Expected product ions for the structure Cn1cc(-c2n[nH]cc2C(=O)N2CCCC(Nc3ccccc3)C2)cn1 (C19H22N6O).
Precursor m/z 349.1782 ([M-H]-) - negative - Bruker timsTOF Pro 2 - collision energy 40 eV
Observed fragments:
92.051 (92.1%) / 105.033 (4.4%) / 106.041 (20.5%) / 133.028 (10.9%) / 146.035 (25.5%) / 146.059 (8.3%) / 147.068 (58.0%) / 158.023 (28.3%) / 173.046 (100.0%) / 173.108 (10.5%) / 174.054 (20.4%) / 175.121 (5.2%) / 215.092 (12.1%) / 256.119 (32.4%) / 267.124 (7.4%) / 349.179 (80.2%)
CCS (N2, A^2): 188.8
